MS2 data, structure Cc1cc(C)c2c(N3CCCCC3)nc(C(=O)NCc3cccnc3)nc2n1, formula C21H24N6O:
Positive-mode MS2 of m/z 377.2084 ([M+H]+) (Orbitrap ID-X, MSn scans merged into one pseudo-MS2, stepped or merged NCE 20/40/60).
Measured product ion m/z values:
377.208 100 C21H25N6O+
243.160 23 C14H19N4+
241.145 48 C14H17N4+
160.087 53 C9H10N3+
158.071 58 C9H8N3+
104.049 14
95.049 23
92.049 38 C6H6N+
79.054 20
77.038 37 C6H5+
65.038 41 C5H5+
51.023 9 C4H3+
